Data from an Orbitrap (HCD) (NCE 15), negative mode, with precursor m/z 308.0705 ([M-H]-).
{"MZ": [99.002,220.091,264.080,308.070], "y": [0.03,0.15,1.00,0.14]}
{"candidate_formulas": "C13H15N3O4S (-1.8 ppm), C15H16ClNO4 (+3.2 ppm), C12H18F2NO2PS (+4.5 ppm); 30 CHNOPSFCl formulas within 5 ppm", "formula": "C13H15N3O4S", "fragments": "264.080 C12H14N3O2S-, 220.091 C11H14N3S-", "neutral_losses": "CO2 (carbon dioxide) to 264.080", "rdbe": "8", "smiles": "CC(C)CC(NC(=O)c1cnc2sccn2c1=O)C(=O)O"}
